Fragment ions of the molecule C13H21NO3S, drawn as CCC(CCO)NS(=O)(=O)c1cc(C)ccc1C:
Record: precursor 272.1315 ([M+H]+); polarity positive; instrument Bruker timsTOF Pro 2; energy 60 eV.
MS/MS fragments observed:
strong (>30%): 77.0386 79.0544 103.0539 105.0700
medium (5-30%): 91.0542
weak (<5%): 79.9805 107.0481
CCS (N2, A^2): 157.3
